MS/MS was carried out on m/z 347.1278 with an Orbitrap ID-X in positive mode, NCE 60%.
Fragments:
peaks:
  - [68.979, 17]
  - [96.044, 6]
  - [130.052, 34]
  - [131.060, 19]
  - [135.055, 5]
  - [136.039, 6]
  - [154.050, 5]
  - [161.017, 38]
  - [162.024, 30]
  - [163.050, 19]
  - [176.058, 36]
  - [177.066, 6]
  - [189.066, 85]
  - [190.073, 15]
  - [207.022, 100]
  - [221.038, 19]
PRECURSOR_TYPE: [M+H]+
Candidate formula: C15H18N6O2S
Structure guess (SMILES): COC(=O)c1cccn2cc(CSc3nnnn3C(C)(C)C)nc12
